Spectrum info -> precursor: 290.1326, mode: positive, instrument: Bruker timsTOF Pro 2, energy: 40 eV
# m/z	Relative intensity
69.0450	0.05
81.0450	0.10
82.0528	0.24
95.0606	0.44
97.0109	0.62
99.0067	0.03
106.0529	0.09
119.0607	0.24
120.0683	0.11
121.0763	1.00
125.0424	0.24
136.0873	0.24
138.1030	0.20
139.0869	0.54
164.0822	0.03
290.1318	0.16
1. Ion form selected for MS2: [M+H]+
2. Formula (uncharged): C15H19N3OS
3. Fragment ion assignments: 121.0763 C7H9N2+; 119.0607 C7H7N2+; 97.0109 C5H5S+; 95.0606 C5H7N2+; 82.0528 C4H6N2+
4. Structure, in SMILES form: CC(Cc1cccs1)C(=O)NC1CCc2nccn2C1
